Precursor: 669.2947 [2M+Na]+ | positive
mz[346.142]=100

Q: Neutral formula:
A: C20H21NO3
Q: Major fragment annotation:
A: 346.142 C20H21NNaO3+
Q: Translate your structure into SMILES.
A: COC(=O)c1ccc(C(=O)NC(c2ccc(C)cc2)C2CC2)cc1
Q: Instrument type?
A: Bruker timsTOF Pro 2
Q: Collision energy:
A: 20/40/60 eV combined
Q: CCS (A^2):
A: 260.4
